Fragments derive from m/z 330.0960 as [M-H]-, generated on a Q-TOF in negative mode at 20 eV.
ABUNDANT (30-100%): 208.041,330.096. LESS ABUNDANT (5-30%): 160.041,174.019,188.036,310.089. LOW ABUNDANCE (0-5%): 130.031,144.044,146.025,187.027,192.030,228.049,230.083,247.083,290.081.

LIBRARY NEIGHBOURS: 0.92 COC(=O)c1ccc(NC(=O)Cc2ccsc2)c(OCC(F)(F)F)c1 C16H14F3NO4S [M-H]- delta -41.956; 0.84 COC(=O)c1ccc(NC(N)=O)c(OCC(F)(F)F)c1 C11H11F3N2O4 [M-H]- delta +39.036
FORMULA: C15H16F3NO4
SMILES: COC(=O)c1ccc(NC(=O)C2CCC2)c(OCC(F)(F)F)c1
